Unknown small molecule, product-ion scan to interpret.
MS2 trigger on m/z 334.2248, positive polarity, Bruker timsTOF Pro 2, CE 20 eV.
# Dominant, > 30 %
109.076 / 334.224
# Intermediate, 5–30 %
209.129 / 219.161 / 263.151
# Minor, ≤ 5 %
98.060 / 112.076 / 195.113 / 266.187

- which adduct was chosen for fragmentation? [M+H]+
- Monoisotopic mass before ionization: 333.2165
- Formula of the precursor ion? C17H28N5O2+
- Main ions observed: 266.187 C14H24N3O2+; 263.151 C13H19N4O2+; 219.161 C12H19N4+; 209.129 C11H17N2O2+; 109.076 C6H9N2+; 98.060 C5H8NO+
- Assign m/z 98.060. C5H8NO+
- Annotated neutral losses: C4H9N (pyrrolidine) to 263.151
- Formula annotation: C17H27N5O2
- Note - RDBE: 7
- Functional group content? amide; urea; piperidine; pyrrolidine; pyrazole
- Annotated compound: N-[3-(1H-pyrazol-1-yl)propyl]-1-(pyrrolidine-1-carbonyl)piperidine-4-carboxamide
- Propose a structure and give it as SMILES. O=C(NCCCn1cccn1)C1CCN(C(=O)N2CCCC2)CC1
